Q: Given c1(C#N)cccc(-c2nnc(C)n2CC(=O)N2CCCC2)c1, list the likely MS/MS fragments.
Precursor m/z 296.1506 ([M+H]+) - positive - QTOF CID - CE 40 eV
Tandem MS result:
BIG PEAKS (30-100%): 84.0809 | MID-SIZE PEAKS (5-30%): 112.0763; 296.1513; 129.0452 | SMALL PEAKS (0-5%): 225.0781; 197.0832; 70.0654; 156.0560
